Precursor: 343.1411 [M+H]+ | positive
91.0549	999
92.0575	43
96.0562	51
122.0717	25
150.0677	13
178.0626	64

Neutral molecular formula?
C17H18N4O4
Which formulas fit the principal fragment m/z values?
178.0626 C8H8N3O2+; 96.0562 C4H6N3+; 91.0549 C7H7+
Diagnostic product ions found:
91.0549 = benzyl/tropylium
SMILES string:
O=C(O)Cn1ccc(NC(=O)C2CC(=O)N(Cc3ccccc3)C2)n1
Instrument:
Bruker timsTOF Pro 2
Energy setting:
60 eV
Collision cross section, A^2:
179.2
